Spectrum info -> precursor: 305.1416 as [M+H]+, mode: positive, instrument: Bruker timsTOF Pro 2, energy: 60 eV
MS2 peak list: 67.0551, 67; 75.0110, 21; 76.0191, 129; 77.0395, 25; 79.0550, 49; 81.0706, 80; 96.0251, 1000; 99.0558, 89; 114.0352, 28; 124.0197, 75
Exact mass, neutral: 304.1336. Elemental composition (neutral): C15H17FN4O2. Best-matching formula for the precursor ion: C15H18FN4O2+. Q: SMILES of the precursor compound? Cc1nnc(CC2CCC(NC(=O)c3ncccc3F)C2)o1.
